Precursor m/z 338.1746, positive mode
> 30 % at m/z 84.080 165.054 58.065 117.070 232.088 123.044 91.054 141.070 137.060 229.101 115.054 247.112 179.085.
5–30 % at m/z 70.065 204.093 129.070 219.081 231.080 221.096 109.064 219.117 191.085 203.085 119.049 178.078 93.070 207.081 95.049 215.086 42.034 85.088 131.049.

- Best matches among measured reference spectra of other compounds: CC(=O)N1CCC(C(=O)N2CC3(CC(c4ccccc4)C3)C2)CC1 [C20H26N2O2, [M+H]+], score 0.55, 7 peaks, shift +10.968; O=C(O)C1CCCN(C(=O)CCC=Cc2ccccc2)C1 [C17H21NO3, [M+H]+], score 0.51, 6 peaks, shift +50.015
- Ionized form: [M+H]+
- Exact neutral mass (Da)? 337.1678
- Formulas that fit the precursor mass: C11H21F2N7O3 (-0.2 ppm), C9H23F4N7S (+0.4 ppm), C21H23NO3 (-1.4 ppm), C16H26F3NOS (-4.1 ppm); 20 CHNOPSFCl formulas within 5 ppm
- From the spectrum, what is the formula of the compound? C21H23NO3
- Formula, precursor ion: C21H24NO3+
- Any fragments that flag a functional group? 91.054 = benzyl/tropylium; 58.065 = dimethyliminium
- Which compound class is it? Dibenzoxepines
- Identify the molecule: Olopatadine
- What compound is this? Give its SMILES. c1cccc2c1C(=CCCN(C)C)c1cc(CC(=O)O)ccc1OC2
- Which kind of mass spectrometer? Orbitrap ID-X
- Which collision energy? NCE 60%
